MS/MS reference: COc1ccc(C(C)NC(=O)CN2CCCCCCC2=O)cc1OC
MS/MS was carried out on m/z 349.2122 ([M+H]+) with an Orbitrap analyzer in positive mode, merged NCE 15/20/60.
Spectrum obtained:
168.1021	28	C9H14NO2+
165.0911	100	C10H13O2+
150.0677	21	C9H10O2+
140.1071	7	C8H14NO+
135.0443	4	C8H7O2+
134.0727	7	C9H10O+
133.0649	6	C9H9O+
121.0649	3	C8H9O+
112.1122	8	C7H14N+
105.0699	9	C8H9+
103.0543	4	C8H7+
79.0542	5	C6H7+
